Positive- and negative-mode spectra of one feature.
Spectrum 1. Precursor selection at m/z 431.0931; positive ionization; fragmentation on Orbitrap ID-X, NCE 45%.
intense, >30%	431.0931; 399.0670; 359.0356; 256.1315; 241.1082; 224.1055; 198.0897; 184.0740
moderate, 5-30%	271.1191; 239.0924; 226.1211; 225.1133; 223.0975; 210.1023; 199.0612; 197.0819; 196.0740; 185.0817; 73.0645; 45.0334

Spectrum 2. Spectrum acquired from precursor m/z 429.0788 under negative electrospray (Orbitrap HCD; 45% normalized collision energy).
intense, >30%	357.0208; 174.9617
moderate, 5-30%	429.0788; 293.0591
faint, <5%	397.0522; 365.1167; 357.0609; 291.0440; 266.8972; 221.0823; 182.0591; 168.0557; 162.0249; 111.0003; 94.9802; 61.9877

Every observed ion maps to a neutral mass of 430.0858 from 431.0931 as [M+H]+; 430.0861 from 429.0788 as [M-H]-.
Q: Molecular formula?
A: C20H19ClN4O3S
Q: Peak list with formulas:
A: from the [M-H]- precursor, 357.0208 C16H10ClN4O2S-, 221.0823 C13H9N4-, 174.9617 C6H4ClO2S-
Q: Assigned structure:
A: COCCCn1c(N)c(S(=O)(=O)c2ccc(Cl)cc2)c2nc3ccccc3nc21
